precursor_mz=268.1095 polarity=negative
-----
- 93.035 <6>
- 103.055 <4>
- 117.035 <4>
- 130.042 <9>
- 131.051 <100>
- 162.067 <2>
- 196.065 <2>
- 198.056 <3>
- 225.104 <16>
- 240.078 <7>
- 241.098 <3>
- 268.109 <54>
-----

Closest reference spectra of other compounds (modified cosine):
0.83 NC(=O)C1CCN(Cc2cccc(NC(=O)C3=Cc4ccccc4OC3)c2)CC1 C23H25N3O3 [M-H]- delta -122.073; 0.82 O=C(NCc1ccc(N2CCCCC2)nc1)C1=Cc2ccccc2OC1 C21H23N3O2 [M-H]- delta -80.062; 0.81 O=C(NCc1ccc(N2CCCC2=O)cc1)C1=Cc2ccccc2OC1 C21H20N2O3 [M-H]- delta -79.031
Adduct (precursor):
[M-H]-
What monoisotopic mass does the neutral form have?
269.1164
Candidate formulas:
C15H15N3O2 (+1.3 ppm), C12H19ClF3N (+3.6 ppm), C10H15F4N3O (+6.1 ppm), C7H20ClN7S (-8.0 ppm), C9H20ClN3O4 (+9.4 ppm); 19 CHNOPSFCl formulas within 10 ppm
Provide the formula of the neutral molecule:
C15H15N3O2
Molecular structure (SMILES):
C1Oc2ccccc2C=C1C(=O)Nc1ccnn1CC
Instrument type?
Bruker timsTOF Pro 2
Energy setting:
20/40/60 eV combined
Collision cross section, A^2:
164.2
